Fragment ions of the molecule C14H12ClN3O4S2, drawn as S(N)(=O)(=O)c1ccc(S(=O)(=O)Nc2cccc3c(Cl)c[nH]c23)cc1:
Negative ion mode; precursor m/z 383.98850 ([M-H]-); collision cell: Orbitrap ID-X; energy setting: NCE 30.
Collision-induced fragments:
{"mz_array": [320.02524, 219.97356, 172.00694, 241.05302, 77.96508, 156.01213, 256.06381, 383.98721], "intensity_array": [100, 32, 15, 10, 7, 3, 3, 2], "label": ["", "", "", "", "NO2S-", "C6H6NO2S-", "", "C14H11ClN3O4S2-"]}
